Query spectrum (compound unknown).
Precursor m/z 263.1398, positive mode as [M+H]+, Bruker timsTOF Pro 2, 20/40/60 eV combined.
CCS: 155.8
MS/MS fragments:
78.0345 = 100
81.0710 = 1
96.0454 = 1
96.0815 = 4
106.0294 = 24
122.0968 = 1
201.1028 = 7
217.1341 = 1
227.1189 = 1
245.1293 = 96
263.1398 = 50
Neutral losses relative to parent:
H2O (water) to 245.1293
Which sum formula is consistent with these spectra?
C14H18N2O3
Structure, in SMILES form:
O=C(O)CC1CCCN(C(=O)c2ccccn2)CC1
